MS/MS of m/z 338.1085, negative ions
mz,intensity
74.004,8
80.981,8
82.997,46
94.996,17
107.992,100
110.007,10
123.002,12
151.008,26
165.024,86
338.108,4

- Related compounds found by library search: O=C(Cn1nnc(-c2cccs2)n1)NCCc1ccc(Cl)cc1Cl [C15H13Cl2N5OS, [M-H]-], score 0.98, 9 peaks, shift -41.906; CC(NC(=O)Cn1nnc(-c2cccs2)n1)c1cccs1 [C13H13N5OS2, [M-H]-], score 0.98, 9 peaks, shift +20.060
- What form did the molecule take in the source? [M-H]-
- Proposed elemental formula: C17H17N5OS
- Exercise: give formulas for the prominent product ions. 165.024 C6H5N4S-; 151.008 C5H3N4S-; 82.997 C4H3S-; 80.981 C4HS-
- Deduced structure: O=C(Cn1nnc(-c2cccs2)n1)NC1CCCc2ccccc21
- Identity: N-(1,2,3,4-tetrahydronaphthalen-1-yl)-2-[5-(thiophen-2-yl)-2H-1,2,3,4-tetrazol-2-yl]acetamide
- Instrument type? Bruker timsTOF Pro 2
- Which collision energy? 20/40/60 eV combined
- Collision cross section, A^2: 184.6
